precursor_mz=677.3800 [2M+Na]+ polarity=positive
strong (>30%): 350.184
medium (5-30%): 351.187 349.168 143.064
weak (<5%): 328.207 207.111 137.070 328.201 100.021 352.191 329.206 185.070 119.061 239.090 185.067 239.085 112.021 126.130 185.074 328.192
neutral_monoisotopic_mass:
327.1947
Predicted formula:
C19H25N3O2
Write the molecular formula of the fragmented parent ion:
C38H50N6NaO4+
For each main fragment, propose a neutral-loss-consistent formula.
350.184 C19H25N3NaO2+
Canonical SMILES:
Cn1cc(C(=O)N2CCC(O)CC(C)(C)C2)c(-c2ccccc2)n1
Can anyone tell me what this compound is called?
6,6-dimethyl-1-(1-methyl-3-phenyl-1H-pyrazole-4-carbonyl)azepan-4-ol
Instrument:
Bruker timsTOF Pro 2
Collision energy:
stepped 20/40/60 eV
CCS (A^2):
258.7
